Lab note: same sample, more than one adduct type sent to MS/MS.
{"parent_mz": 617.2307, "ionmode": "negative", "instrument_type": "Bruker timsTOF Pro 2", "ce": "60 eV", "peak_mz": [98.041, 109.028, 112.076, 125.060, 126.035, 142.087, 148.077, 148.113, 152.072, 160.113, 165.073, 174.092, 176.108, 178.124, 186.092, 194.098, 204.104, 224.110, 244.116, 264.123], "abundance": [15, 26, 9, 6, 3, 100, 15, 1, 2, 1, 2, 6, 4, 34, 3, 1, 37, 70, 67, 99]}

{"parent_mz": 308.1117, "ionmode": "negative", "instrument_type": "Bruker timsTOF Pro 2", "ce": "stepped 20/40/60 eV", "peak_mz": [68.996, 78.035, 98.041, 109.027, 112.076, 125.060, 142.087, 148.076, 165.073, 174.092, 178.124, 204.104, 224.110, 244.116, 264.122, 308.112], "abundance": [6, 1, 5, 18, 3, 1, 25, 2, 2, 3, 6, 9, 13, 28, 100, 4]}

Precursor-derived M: 309.1190 from 617.2307 as [2M-H]-; 309.1190 from 308.1117 as [M-H]-.
- Best-fit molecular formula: C13H18F3NO4
- Annotated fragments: from the [2M-H]- precursor, 178.124 C11H16NO-, 148.077 C9H10NO-, 142.087 C7H12NO2-, 112.076 C6H10NO-, 109.028 C4H4F3-
- Molecular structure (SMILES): CC1(C(=O)N2CCC(C(=O)O)(C(F)(F)F)C2)CCCOC1
- What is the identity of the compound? 1-(3-methyloxane-3-carbonyl)-3-(trifluoromethyl)pyrrolidine-3-carboxylic acid
